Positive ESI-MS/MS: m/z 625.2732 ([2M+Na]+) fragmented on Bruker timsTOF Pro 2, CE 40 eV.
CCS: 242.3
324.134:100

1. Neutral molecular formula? C16H19N3O3
2. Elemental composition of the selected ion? C32H38N6NaO6+
